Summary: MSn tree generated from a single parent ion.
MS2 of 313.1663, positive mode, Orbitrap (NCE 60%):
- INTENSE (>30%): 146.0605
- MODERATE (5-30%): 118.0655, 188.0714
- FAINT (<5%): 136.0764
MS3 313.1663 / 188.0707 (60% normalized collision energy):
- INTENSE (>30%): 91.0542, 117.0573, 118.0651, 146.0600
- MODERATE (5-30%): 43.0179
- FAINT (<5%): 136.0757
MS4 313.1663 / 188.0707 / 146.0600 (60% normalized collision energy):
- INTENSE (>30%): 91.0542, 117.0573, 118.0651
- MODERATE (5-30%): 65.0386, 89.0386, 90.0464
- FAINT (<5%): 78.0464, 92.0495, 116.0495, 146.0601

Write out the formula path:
C17H21N4O2+, minus C6H11N3 gives C11H10NO2+, minus C2H2O gives C9H8NO+
Which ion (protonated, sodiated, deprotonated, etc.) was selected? [M+H]+. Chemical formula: C17H20N4O2. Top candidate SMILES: CC(=O)N1CCc2cc(C(=O)Nc3c(C)c(C)nn3C)ccc21.
